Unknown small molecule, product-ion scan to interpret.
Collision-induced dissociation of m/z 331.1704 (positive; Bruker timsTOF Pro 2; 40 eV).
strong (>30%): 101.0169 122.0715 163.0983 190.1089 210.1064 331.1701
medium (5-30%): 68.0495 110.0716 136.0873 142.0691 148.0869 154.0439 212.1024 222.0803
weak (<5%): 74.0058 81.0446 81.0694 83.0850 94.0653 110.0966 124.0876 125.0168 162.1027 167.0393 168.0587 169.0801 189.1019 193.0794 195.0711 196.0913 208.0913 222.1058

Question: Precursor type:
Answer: [M+H]+
Question: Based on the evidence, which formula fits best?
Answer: C16H22N6S
Question: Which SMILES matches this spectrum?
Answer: C1CCC(c2nsc(N3CCn4c(nnc4C4CC4)C3)n2)CC1
Question: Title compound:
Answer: 3-cyclohexyl-5-{3-cyclopropyl-5H,6H,7H,8H-[1,2,4]triazolo[4,3-a]pyrazin-7-yl}-1,2,4-thiadiazole
